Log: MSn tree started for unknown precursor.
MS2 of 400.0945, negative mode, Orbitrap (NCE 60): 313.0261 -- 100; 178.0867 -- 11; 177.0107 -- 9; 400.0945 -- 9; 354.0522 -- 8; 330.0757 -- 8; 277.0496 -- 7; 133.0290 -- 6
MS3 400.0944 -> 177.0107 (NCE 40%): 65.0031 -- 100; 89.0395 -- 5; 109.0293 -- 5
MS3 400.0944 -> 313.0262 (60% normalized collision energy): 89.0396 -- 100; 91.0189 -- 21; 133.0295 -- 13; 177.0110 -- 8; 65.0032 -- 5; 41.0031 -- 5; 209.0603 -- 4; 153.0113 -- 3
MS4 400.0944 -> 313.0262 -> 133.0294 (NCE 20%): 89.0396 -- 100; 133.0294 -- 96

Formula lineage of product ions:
C21H19ClNO5- -(C4H9NO)-> C17H10ClO4- -(C9H5ClO2)-> C8H5O2-
Which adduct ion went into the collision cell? [M-H]-. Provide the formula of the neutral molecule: C21H20ClNO5. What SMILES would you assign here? CN1CCC(c2c(O)cc(O)c3c(=O)cc(-c4ccccc4Cl)oc23)C1CO. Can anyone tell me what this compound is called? riviciclib.
